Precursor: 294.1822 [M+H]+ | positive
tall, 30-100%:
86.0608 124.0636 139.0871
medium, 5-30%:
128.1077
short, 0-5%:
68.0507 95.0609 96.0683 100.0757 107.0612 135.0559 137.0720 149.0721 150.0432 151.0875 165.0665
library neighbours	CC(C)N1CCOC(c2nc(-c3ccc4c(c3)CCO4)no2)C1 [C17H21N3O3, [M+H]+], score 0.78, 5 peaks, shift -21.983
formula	C15H23N3O3
fragments	139.0871 C7H11N2O+, 124.0636 C6H8N2O+, 86.0608 C4H8NO+
smiles	COc1ncc(C)cc1NC(=O)C1CN(C(C)C)CCO1
instrument	Bruker timsTOF Pro 2
collision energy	40 eV
ccs	179.8
